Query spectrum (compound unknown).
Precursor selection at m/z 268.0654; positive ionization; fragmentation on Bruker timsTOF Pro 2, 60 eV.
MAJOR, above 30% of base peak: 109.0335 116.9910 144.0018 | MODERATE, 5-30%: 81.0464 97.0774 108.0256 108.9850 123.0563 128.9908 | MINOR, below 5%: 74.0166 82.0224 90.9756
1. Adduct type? [M+H]+
2. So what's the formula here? C12H11ClFN3O
3. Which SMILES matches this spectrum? Cc1cc(C(=O)Nc2ccc(F)c(Cl)c2)n(C)n1
